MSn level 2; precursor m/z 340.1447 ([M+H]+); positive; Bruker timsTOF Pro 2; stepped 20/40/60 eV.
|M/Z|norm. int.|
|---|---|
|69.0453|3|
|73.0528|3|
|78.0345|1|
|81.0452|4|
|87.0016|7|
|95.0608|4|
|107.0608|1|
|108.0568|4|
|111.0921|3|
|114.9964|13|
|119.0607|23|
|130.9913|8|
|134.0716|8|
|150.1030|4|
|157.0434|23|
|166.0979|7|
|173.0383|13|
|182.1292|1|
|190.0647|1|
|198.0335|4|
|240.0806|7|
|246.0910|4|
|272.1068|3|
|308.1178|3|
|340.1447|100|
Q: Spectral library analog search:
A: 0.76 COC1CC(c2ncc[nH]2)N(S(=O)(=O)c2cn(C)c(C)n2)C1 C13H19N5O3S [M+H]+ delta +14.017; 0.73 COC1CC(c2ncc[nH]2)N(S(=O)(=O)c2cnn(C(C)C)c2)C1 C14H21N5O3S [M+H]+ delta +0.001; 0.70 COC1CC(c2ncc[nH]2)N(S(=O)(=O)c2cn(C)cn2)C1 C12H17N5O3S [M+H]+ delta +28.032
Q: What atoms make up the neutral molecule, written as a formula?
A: C14H21N5O3S
Q: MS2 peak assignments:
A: 157.0434 C6H9N2OS+; 134.0716 C7H8N3+; 130.9913 C3H3N2O2S+; 119.0607 C7H7N2+; 114.9964 C3H3N2OS+
Q: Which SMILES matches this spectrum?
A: COC1CC(c2ncc[nH]2)N(S(=O)(=O)c2cn(C(C)C)cn2)C1
Q: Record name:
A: 4-{[(4R)-2-(1H-imidazol-2-yl)-4-methoxypyrrolidin-1-yl]sulfonyl}-1-(propan-2-yl)-1H-imidazole
